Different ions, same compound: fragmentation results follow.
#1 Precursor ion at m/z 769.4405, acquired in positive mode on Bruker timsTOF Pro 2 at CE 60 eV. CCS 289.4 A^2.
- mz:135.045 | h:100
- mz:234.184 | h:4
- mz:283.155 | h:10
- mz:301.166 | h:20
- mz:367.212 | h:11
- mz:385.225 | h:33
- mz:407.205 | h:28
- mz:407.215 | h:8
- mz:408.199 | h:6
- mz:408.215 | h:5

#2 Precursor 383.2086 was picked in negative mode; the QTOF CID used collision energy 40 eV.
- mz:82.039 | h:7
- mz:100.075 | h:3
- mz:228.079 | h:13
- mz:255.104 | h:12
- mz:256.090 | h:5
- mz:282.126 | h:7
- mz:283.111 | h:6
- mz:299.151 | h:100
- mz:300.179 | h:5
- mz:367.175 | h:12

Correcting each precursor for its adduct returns 384.2166 from 769.4405 as [2M+H]+; 384.2159 from 383.2086 as [M-H]-.
1. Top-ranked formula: C21H28N4O3
2. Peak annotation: from the [2M+H]+ precursor, 385.225 C21H29N4O3+, 367.212 C21H27N4O2+, 301.166 C16H21N4O2+, 283.155 C16H19N4O+, 135.045 C8H7O2+
3. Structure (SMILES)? CCCCC(=O)N1CCCC(c2n[nH]cc2NC(=O)c2ccc(OC)cc2)C1
